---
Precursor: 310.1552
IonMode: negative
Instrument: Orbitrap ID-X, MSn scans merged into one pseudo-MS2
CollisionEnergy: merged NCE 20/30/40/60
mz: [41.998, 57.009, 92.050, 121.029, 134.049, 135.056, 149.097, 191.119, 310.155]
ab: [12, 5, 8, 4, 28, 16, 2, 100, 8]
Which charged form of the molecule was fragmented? [M-H]-
From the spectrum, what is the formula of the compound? C18H21N3O2
For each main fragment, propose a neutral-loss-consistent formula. 191.119 C11H15N2O-, 135.056 C7H7N2O-, 134.049 C7H6N2O-, 92.050 C6H6N-, 41.998 CNO-
List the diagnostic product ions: 41.998 = cyanate
What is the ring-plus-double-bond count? 10
Structure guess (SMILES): CC(C)(C)N(NC(=O)Nc1ccccc1)C(=O)c1ccccc1
